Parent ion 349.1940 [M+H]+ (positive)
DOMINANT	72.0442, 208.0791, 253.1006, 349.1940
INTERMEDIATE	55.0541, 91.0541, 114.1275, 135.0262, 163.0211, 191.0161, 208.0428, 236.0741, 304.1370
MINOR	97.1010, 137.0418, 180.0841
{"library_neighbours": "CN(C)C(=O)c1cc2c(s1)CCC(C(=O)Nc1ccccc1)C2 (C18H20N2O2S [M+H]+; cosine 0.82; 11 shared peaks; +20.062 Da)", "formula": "C19H28N2O2S", "fragments": "253.1006 C12H17N2O2S+, 208.0791 C11H14NOS+, 72.0442 C3H6NO+", "name": "N5-CYCLOHEPTYL-N2,N2-DIMETHYL-4,5,6,7-TETRAHYDRO-1-BENZOTHIOPHENE-2,5-DICARBOXAMIDE", "smiles": "CN(C)C(=O)c1cc2c(s1)CCC(C(=O)NC1CCCCCC1)C2", "instrument": "Orbitrap ID-X, MSn scans merged into one pseudo-MS2", "collision_energy": "merged NCE 20/30/40/45/60"}
